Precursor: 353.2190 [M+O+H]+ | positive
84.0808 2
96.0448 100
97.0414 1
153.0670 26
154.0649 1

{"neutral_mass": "336.2161", "candidate_formulas": "C17H28N4O3 (+2.0 ppm), C15H33N2O4P (-2.9 ppm), C17H28F4N2 (-6.1 ppm), C12H26F2N8O (-8.8 ppm); 19 CHNOPSFCl formulas within 10 ppm", "formula": "C17H28N4O3", "precursor_ion": "C17H29N4O4+", "fragments": "153.0670 C7H9N2O2+, 96.0448 C5H6NO+", "smiles": "O(C)C1CC(CN2CCCC2)N(Cc2cn(C)c(=O)n(C)c2=O)C1", "instrument": "Bruker timsTOF Pro 2", "collision_energy": "60 eV", "ccs": "182.0"}
